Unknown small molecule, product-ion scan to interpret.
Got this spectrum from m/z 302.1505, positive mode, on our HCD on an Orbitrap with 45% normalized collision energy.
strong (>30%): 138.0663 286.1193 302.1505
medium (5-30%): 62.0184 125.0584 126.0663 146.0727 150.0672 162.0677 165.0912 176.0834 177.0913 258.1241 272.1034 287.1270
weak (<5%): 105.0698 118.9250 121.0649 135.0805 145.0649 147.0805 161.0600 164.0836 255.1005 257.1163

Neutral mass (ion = [M+H]+): 302.1505 - 1.0073 = 301.1432 Da.
15 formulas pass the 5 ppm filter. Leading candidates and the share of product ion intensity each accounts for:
C9H19N9OS -0.3 ppm, 60%
C8H21ClFN7O2 +1.0 ppm, 51%
C13H20FN3O4 -1.9 ppm, 57%
C16H19N3O3 +1.9 ppm, 93%
Unlike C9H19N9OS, C16H19N3O3 can explain m/z 146.0727, namely as C10H10O+.
Most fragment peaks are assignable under C16H19N3O3, so it is kept (+1.9 ppm, RDBE 9).
Proposed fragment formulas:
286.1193 C15H16N3O3+, loss of CH4
258.1241 C14H16N3O2+, loss of C2H4O
177.0913 C11H13O2+, loss of C5H7N3O
165.0912 C10H13O2+, loss of C6H7N3O
162.0677 C10H10O2+, loss of C6H10N3O
146.0727 C10H10O+, loss of C6H10N3O2
138.0663 C6H8N3O+, loss of C10H12O2
Which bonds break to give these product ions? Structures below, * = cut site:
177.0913 *CCc1cc(OC)c(OC)cc1C*
The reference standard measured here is 6,7-dimethoxy-2-(6-methoxypyrimidin-4-yl)-1,2,3,4-tetrahydroisoquinoline, C16H19N3O3, COc1cc(N2CCc3cc(OC)c(OC)cc3C2)ncn1.
